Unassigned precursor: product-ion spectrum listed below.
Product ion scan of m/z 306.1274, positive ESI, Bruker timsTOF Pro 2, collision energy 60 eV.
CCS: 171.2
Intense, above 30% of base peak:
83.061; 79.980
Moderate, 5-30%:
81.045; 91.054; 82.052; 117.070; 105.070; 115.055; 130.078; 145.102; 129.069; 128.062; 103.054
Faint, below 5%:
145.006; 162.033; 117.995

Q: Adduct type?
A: [M+H]+
Q: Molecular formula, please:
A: C15H19N3O2S
Q: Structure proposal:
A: Cn1cc(S(=O)(=O)NC2CC(C)(C)c3ccccc32)cn1
